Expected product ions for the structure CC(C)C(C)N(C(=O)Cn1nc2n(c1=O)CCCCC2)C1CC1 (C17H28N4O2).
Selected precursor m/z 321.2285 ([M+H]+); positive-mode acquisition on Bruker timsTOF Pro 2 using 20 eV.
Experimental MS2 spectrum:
128.1435;4 "C8H18N+"
166.0979;68 "C8H12N3O+"
194.0926;16 "C9H12N3O2+"
251.1507;75 "C12H19N4O2+"
321.2290;100 "C17H29N4O2+"
